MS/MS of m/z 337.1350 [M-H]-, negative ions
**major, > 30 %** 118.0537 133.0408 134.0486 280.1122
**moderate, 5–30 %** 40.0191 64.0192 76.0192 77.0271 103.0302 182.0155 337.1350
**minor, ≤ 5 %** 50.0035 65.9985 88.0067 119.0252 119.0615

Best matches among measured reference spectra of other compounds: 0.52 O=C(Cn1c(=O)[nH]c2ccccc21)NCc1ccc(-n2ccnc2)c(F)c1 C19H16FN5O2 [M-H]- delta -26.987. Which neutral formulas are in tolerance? C17H23ClF4 (-0.5 ppm), C13H27N2O4PS (-1.9 ppm), C11H21F2N6O2P (-2.6 ppm), C15H22N4O3S (+3.0 ppm); 27 CHNOPSFCl formulas within 5 ppm. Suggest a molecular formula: C15H22N4O3S. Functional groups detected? sulfonamide, piperidine. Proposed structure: Cc1nnc(-c2c(C)[nH]c(C)c2S(=O)(=O)N2CCCC(C)C2)o1. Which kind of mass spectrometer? Orbitrap ID-X, MSn scans merged into one pseudo-MS2. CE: merged NCE 20/40/45/60.
